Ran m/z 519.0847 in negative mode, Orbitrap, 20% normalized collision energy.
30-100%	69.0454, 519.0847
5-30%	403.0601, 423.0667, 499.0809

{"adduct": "[M-H]-", "neutral_mass": "520.0937", "candidate_formulas": "C12H28ClF2N6O6PS2 (+2.7 ppm), C21H18ClF5N4O4 (-3.3 ppm), C18H27ClF6O4S2 (-4.6 ppm); 330 CHNOPSFCl formulas within 5 ppm", "formula": "C21H18ClF5N4O4", "rdbe": "12", "groups": "amide; alcohol; benzene ring; trifluoromethyl; aryl fluoride; aryl chloride", "smiles": "CCn1c(CO)nn(-c2cc(OC(C)C(F)(F)F)c(C(=O)Nc3c(F)cccc3Cl)cc2F)c1=O"}
